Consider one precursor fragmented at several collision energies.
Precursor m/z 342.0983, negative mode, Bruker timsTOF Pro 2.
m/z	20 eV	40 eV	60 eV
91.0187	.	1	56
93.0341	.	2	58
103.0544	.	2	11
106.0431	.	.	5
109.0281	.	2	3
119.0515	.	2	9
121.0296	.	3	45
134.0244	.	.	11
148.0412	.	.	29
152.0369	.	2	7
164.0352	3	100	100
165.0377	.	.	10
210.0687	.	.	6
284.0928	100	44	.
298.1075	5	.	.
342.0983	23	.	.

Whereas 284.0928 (C16H14NO4-) is the most intense fragment under gentle conditions, 164.0352 (C8H6NO3-) prevails under harsh ones.
1. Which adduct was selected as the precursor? [M-H]-
2. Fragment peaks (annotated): 284.0928 C16H14NO4-, 164.0352 C8H6NO3-, 148.0412 C8H6NO2-, 134.0244 C7H4NO2-, 121.0296 C7H5O2-, 103.0544 C8H7-, 93.0341 C6H5O-, 91.0187 C6H3O-
3. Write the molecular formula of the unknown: C18H17NO6
4. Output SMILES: O=C(O)COc1ccc(CCNC(=O)c2ccc3c(c2)OCO3)cc1
